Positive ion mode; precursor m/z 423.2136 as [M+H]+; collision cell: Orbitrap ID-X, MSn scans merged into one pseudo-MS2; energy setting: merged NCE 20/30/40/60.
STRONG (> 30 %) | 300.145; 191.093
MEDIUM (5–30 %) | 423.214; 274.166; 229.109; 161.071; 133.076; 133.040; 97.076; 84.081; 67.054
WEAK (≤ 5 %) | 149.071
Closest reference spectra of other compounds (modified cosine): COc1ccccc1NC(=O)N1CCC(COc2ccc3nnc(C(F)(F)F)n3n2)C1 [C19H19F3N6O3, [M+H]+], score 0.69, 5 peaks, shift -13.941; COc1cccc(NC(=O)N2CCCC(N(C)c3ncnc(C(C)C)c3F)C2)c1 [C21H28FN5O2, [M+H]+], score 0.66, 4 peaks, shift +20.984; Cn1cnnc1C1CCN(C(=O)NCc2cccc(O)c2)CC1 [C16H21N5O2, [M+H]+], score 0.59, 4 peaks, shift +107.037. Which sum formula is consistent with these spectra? C22H26N6O3. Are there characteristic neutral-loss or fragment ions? 84.081 = tetrahydropyridinium (piperidine type). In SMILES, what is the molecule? O=C(Nc1ccccc1OC)N1CCC(n2nc(-n3nc(C)cc3C)ccc2=O)CC1.
